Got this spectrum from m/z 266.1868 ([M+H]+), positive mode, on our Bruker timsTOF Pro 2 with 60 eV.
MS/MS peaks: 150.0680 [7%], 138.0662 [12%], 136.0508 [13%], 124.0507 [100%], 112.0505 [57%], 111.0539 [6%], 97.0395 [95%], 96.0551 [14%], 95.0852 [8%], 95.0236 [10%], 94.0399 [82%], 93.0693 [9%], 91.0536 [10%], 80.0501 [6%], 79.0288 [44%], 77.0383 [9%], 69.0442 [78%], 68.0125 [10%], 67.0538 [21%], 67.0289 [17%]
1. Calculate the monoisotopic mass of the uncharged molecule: 265.1790
2. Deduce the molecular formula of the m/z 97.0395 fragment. C4H5N2O+
3. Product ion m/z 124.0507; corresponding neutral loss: C9H18O
4. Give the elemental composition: C14H23N3O2
5. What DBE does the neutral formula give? 5
6. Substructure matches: alcohol, aniline nitrogen
7. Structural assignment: CC(C)Oc1nccnc1N1CCCC(CO)CC1
